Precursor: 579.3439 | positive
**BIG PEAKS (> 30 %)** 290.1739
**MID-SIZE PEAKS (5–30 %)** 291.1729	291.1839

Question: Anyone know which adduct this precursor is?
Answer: [2M+H]+
Question: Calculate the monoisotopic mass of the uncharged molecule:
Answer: 289.1678
Question: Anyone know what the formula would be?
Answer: C17H23NO3
Question: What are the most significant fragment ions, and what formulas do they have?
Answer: 290.1739 C17H24NO3+
Question: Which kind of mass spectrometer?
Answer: Bruker timsTOF Pro 2
Question: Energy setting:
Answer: 20 eV
